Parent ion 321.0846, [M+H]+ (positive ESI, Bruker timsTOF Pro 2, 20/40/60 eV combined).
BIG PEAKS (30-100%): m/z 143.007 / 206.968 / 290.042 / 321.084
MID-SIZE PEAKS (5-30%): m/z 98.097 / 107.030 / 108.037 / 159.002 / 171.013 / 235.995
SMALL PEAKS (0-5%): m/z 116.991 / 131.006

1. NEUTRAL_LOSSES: CH5N (methylamine) to 290.042
2. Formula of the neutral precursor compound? C13H18ClFN2O2S
3. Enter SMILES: CNCC1CCCN1S(=O)(=O)c1cc(C)c(F)cc1Cl
4. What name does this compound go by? {[1-(2-chloro-4-fluoro-5-methylbenzenesulfonyl)pyrrolidin-2-yl]methyl}(methyl)amine
